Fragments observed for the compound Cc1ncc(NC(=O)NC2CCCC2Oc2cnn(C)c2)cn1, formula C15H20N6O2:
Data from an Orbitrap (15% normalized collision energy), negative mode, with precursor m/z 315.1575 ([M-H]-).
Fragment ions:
mz <- c(315.1562, 217.1087, 108.0562, 97.0402)
RelativeIntensity <- c(0.07, 0.07, 1.00, 0.09)
assignment <- c("C15H19N6O2-", "C11H13N4O-", "C5H6N3-", "C4H5N2O-")
